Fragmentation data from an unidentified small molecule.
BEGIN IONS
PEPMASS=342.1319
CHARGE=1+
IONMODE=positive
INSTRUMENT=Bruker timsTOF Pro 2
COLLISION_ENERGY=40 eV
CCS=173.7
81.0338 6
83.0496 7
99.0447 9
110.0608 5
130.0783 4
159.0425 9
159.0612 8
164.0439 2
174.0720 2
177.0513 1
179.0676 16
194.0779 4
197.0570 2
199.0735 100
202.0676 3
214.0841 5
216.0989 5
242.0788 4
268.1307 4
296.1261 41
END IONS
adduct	[M+H]+
neutral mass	341.1239
precursor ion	C17H19F3NO3+
fragments	296.1261 C16H17F3NO+; 199.0735 C11H10F3+; 159.0425 C8H6F3+
neutral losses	CH2O2 (formic acid (or H2O + CO)) to 296.1261
formula	C17H18F3NO3
rdbe	8
groups	carboxylic acid, amide, benzene ring, pyrrolidine, trifluoromethyl
smiles	O=C(O)C1(C(=O)N2CCC(c3ccccc3C(F)(F)F)C2)CCC1
name	1-{3-[2-(trifluoromethyl)phenyl]pyrrolidine-1-carbonyl}cyclobutane-1-carboxylic acid
